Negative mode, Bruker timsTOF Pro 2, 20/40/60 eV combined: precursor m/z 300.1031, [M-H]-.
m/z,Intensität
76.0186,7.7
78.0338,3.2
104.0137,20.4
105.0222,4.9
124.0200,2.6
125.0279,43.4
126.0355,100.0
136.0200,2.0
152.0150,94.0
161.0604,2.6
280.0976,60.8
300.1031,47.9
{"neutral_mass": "301.1114", "precursor_ion": "C17H15FNO3-", "fragments": "280.0976 C17H14NO3-; 152.0150 C7H3FNO2-; 126.0355 C6H5FNO-", "neutral_losses": "FH (hydrogen fluoride) to 280.0976", "formula": "C17H16FNO3", "rdbe": "10", "groups": "amide; phenol; benzene ring; aryl fluoride", "smiles": "Cc1cc2c(cc1C)C(C(=O)Nc1ccc(O)cc1F)CO2"}
